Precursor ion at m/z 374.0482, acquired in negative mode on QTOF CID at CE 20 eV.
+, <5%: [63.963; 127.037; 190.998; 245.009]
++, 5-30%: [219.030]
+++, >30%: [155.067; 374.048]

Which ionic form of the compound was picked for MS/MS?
[M-H]-
Predicted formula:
C16H13F4NO3S
Name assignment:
N-(2,5-difluorophenyl)-2-[(3,4-difluorophenyl)methanesulfonyl]propanamide
Proposed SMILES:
CC(C(=O)Nc1cc(F)ccc1F)S(=O)(=O)Cc1ccc(F)c(F)c1
